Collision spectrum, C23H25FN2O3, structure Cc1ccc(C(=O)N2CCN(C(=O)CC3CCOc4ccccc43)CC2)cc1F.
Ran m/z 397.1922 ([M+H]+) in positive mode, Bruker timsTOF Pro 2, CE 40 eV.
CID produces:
High [>30%]: [133.0657 / 137.0404]
Mid [5-30%]: [105.0708 / 109.0457 / 223.1252]
Low [<5%]: [131.0502 / 180.0832]
CCS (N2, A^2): 194.8
